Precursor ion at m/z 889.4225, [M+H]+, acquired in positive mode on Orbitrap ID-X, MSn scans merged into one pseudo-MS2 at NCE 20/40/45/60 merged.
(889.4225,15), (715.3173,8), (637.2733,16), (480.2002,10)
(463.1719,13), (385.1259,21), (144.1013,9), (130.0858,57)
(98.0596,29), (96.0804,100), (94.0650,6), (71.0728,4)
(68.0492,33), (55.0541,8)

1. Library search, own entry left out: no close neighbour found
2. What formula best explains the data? C49H54F2N8O6
3. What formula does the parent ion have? C49H55F2N8O6+
4. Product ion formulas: 637.2733 C36H35F2N6O3+; 130.0858 C6H12NO2+; 55.0541 C4H7+
5. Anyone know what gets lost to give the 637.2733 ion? C13H20N2O3
6. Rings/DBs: 26
7. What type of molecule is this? Benzenoids > Fluorenes
8. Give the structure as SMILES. COC(=O)NC(C(=O)N1CC2(CC2)CC1c1ncc(-c2ccc3c(c2)C(F)(F)c2cc(-c4ccc5nc(C6C7CCC(C7)N6C(=O)C(NC(=O)OC)C(C)C)[nH]c5c4)ccc2-3)[nH]1)C(C)C
9. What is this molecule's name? Ledipasvir
